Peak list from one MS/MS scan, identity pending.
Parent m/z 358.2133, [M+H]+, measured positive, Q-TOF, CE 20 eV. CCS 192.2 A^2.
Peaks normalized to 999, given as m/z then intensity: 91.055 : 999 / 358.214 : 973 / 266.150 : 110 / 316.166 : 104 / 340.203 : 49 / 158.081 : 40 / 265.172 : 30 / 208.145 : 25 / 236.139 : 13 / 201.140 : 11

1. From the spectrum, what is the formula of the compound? C20H27N3O3
2. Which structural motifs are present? amide, alcohol, benzene ring, pyrrolidine, pyrazole
3. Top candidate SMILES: CC(C)n1cc(C2CN(C(=O)COCc3ccccc3)CC2CO)cn1
